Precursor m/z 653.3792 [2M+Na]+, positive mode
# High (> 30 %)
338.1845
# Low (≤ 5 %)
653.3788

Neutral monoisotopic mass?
315.1947
What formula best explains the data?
C18H25N3O2
Which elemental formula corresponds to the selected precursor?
C36H50N6NaO4+
Instrument:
Bruker timsTOF Pro 2
Energy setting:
20 eV
Collision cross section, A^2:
256.2
